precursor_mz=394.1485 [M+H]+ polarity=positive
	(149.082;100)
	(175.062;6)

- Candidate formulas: C18H18F3N5O2 (-0.1 ppm), C11H26F2N5O4PS (+0.3 ppm), C13H21F2N7O3S (+4.5 ppm); 60 CHNOPSFCl formulas within 5 ppm
- Which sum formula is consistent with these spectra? C18H18F3N5O2
- Assign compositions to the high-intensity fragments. 175.062 C8H7N4O+; 149.082 C7H9N4+
- Write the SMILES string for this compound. Cc1cc2nccc(NC(=O)NCc3ccc(COCC(F)(F)F)cc3)n2n1
- MS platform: Orbitrap ID-X
- Collision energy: 15% (normalized)
